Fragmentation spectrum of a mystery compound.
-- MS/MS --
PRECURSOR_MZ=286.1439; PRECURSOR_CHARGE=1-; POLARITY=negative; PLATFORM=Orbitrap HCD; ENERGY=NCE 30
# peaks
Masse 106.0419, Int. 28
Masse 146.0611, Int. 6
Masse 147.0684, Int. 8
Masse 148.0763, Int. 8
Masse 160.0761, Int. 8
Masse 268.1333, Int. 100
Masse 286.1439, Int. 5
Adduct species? [M-H]-. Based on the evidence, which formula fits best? C17H21NO3. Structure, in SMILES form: CC(NCCc1ccc(O)cc1)C(O)c1ccc(O)cc1. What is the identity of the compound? ritodrine.
